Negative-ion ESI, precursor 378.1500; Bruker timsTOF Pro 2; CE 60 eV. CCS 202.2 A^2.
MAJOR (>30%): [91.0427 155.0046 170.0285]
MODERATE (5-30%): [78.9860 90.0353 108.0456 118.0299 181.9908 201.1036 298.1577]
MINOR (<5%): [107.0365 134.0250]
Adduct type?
[M-H]-
Give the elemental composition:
C18H25N3O4S
Proper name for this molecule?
N-(3-methanesulfonylphenyl)-1-(pyrrolidine-1-carbonyl)piperidine-4-carboxamide
Any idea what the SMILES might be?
O=C(Nc1cccc(S(C)(=O)=O)c1)C1CCN(C(=O)N2CCCC2)CC1
